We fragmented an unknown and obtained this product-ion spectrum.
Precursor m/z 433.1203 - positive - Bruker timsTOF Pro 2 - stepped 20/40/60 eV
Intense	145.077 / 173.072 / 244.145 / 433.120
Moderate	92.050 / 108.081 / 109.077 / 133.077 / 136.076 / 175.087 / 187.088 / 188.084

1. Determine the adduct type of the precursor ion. [M+H]+
2. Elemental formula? C21H22Cl2N4O2
3. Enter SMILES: CCCN(CC(=O)Nc1cc(Cl)ccc1Cl)Cc1cc(=O)n2cccc(C)c2n1
